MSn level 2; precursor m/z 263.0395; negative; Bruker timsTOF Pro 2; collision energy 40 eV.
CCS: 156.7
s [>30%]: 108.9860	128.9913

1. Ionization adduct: [M-H]-
2. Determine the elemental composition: C13H10ClFN2O
3. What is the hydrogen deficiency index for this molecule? 9
4. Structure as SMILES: Cc1cnccc1NC(=O)c1ccc(Cl)cc1F
